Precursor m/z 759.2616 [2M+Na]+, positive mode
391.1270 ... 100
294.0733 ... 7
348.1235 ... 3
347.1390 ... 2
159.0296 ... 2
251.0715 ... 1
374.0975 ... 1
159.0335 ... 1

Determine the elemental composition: C20H20N2O5
Which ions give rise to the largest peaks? 391.1270 C20H20N2NaO5+
Q: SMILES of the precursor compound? NC(=O)c1ccccc1OCc1cccc(C(=O)N2CCCC2C(=O)O)c1
Which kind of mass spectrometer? Bruker timsTOF Pro 2
CE: 20/40/60 eV combined
Collision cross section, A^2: 261.5
